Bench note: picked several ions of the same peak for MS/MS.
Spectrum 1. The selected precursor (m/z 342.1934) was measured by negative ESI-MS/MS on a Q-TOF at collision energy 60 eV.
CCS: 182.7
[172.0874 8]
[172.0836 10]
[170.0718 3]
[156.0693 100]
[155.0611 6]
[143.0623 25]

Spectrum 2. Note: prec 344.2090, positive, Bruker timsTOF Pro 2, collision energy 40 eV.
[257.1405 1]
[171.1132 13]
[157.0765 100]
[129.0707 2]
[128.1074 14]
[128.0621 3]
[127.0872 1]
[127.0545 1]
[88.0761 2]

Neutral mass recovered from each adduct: 343.2007 from 342.1934 as [M-H]-; 343.2017 from 344.2090 as [M+H]+.
1. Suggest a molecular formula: C18H25N5O2
2. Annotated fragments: from the [M-H]- precursor, 172.0874 C10H10N3-; 170.0718 C10H8N3-; 156.0693 C10H8N2-; 155.0611 C10H7N2-; 143.0623 C9H7N2-
3. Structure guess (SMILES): CC(CNC(=O)NCc1ccc(-c2ccn[nH]2)cc1)N1CCOCC1
